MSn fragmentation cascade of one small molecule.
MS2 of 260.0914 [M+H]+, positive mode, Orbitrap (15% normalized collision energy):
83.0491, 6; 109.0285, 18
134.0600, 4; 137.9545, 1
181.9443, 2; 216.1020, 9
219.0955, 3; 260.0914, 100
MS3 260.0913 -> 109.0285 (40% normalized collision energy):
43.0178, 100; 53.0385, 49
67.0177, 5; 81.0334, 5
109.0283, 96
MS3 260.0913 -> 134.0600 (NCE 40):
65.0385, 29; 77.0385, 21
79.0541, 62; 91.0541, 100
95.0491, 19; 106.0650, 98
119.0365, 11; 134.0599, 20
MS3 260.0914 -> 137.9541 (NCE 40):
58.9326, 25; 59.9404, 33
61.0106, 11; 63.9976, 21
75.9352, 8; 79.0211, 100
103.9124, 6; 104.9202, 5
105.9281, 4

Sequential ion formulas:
C14H14NO4+ -(C8H9NO2)-> C6H5O2+
C14H14NO4+ -(C6H6O3)-> C8H8NO+
Question: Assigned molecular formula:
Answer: C14H13NO4
Question: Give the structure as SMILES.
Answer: Cc1cc(NC(=O)c2ccoc2C)ccc1C(=O)O
Question: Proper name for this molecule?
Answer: 2-methyl-4-(2-methylfuran-3-amido)benzoic acid
